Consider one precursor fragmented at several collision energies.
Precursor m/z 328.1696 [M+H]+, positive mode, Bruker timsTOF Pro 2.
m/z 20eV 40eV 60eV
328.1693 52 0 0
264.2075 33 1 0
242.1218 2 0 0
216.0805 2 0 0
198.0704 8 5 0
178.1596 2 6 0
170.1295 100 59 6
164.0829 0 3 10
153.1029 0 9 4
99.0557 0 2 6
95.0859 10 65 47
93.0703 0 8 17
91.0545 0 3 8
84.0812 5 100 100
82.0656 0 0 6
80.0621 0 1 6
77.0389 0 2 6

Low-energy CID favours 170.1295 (C8H16N3O+), whereas high-energy CID favours 84.0812 (C5H10N+).
fragments	170.1295 C8H16N3O+, 95.0859 C7H11+, 93.0703 C7H9+, 84.0812 C5H10N+
formula	C15H25N3O3S
smiles	O=C1NCCN1C1CCCN(S(=O)(=O)C2CC3CCCC32)C1
